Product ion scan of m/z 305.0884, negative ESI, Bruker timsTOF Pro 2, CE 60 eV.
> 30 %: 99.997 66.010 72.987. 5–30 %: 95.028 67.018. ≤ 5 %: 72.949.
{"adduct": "[M-H]-", "formula": "C14H15FN4OS", "smiles": "O=C(Nc1nncs1)NC(c1ccc(F)cc1)C1CCC1", "name": "1-[cyclobutyl(4-fluorophenyl)methyl]-3-(1,3,4-thiadiazol-2-yl)urea"}
